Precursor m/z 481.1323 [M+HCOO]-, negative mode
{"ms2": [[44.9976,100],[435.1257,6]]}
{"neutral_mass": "436.1336", "formula": "C20H25ClN4O3S", "fragments": "435.1257 C20H24ClN4O3S-", "neutral_losses": "CH2O2 (formic acid from the adduct) to 435.1257", "smiles": "N(Cc1nc2c(n1CC)CN(S(=O)(=O)c1ccc(Cl)cc1)CC2)C(=O)C1CCC1", "instrument": "Orbitrap ID-X", "collision_energy": "NCE 15%"}
